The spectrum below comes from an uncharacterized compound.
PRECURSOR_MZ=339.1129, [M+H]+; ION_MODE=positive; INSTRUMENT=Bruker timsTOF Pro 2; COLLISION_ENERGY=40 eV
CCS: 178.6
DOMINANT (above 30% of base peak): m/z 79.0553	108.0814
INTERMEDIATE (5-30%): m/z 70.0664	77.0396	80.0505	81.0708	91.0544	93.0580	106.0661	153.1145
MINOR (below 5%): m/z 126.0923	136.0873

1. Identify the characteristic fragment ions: 77.0396 = phenyl
2. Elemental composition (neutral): C14H18N4O4S
3. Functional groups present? phenol, methoxy, sulfonamide, benzene ring
4. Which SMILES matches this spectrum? COc1cccc(O)c1S(=O)(=O)NCc1cn(C2CCC2)nn1
